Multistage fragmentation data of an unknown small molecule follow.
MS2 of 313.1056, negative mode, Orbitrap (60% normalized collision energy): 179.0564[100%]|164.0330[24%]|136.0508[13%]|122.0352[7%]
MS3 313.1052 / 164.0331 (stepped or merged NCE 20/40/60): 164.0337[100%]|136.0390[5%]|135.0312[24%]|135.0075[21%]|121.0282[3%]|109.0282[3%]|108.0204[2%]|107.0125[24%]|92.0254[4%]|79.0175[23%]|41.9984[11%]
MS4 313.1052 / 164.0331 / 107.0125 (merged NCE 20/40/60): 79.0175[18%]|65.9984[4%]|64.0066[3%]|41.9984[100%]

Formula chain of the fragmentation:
C14H13N6O3-, minus C8H9N2O gives C6H4N4O2-, minus C2H3NO gives C4HN3O-
What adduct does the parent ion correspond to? [M-H]-. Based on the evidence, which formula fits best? C14H14N6O3. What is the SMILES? Cn1c(=O)c2c(ncn2CC(=O)Nc2ccncc2)n(C)c1=O. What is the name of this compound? 2-(1,3-dimethyl-2,6-dioxo-1,2,3,6-tetrahydro-7H-purin-7-yl)-N-(4-pyridinyl)acetamide.
